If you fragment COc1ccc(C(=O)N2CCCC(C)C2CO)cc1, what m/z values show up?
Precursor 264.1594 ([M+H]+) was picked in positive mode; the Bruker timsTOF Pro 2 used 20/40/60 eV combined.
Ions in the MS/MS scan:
large [above 30% of base peak]: 135.045 [C8H7O2+]
medium [5-30%]: 77.039 [C6H5+], 264.160 [C15H22NO3+], 92.026 [C6H4O+], 107.050 [C7H7O+], 112.113 [C7H14N+]
Collision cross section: 158.8
